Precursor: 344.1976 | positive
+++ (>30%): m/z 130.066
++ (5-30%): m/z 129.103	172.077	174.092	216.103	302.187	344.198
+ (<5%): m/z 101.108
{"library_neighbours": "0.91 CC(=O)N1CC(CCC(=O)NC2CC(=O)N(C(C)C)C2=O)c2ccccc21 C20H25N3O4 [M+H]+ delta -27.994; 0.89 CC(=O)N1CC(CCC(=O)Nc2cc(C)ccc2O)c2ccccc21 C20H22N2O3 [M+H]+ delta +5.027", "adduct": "[M+H]+", "neutral_mass": "343.1896", "formula": "C19H25N3O3", "precursor_ion": "C19H26N3O3+", "smiles": "CC(=O)N1CC(CCC(=O)N2CC(=O)NCC2(C)C)c2ccccc21", "instrument": "Bruker timsTOF Pro 2", "collision_energy": "stepped 20/40/60 eV", "ccs": "170.9"}
